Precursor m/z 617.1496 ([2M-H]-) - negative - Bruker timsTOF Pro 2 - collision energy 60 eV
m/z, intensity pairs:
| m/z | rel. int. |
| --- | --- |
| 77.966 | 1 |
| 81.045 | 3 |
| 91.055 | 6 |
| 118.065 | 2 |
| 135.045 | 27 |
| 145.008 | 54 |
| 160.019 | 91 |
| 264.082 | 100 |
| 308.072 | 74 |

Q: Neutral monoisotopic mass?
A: 309.0783
Q: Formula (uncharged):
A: C13H15N3O4S
Q: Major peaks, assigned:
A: 145.008 C4H5N2O2S-; 135.045 C8H7O2-; 91.055 C7H7-
Q: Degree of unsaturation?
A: 8
Q: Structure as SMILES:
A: c1cnn(C)c1S(=O)(=O)NCCc1cccc(C(=O)O)c1
